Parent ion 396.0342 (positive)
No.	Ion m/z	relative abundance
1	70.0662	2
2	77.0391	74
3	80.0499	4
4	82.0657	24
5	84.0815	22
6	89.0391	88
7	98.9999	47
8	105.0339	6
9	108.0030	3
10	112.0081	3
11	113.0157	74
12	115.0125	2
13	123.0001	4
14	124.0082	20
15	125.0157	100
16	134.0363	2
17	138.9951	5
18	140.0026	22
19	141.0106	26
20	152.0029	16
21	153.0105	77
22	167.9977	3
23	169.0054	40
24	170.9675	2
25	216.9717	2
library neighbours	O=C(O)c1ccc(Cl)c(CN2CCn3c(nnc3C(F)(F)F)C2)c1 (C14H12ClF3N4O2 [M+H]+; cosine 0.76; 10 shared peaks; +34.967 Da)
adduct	[M+H]+
candidate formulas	C20H8ClF2N3O2 (-1.0 ppm), C14H18ClNO6S2 (+1.3 ppm), C20H11ClFN3OS (-6.6 ppm); 200 CHNOPSFCl formulas within 10 ppm
formula	C14H18ClNO6S2
diagnostic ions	125.0157 = chlorobenzyl; 105.0339 = benzoyl; 77.0391 = phenyl
smiles	Cc1c(Cl)cc(S(=O)(=O)N2CCC(CS(C)(=O)=O)C2)cc1C(=O)O
instrument	Bruker timsTOF Pro 2
collision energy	60 eV
ccs	182.7
